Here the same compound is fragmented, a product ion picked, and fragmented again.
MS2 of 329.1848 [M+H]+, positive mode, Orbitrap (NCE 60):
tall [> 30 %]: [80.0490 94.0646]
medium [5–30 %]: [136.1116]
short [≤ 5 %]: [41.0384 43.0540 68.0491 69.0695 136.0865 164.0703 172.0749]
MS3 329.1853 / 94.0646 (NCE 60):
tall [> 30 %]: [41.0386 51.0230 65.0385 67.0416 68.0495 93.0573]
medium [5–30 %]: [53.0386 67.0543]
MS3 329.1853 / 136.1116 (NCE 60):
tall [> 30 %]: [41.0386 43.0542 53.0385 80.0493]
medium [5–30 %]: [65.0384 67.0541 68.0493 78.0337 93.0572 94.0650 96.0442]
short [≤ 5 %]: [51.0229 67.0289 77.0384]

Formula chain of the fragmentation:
C19H25N2O3+, minus C13H17NO3 gives C6H8N+
C19H25N2O3+, minus C10H11NO3 gives C9H14N+
- Which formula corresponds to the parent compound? C19H24N2O3
- Structure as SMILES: CC(C)CC(C(=O)Nc1ccc2c(c1)OCCCO2)n1cccc1
- Compound: N-(3,4-dihydro-2H-1,5-benzodioxepin-7-yl)-4-methyl-2-(1H-pyrrol-1-yl)pentanamide
